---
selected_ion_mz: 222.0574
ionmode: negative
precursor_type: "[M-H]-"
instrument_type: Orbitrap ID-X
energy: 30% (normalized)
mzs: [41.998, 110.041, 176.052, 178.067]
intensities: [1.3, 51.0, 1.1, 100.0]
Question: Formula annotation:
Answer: C11H10FNO3
Question: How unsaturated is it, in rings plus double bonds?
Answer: 7
Question: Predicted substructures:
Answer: carboxylic acid, amide, benzene ring, aryl fluoride
Question: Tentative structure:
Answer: O=C(O)C1(C(=O)Nc2cccc(F)c2)CC1
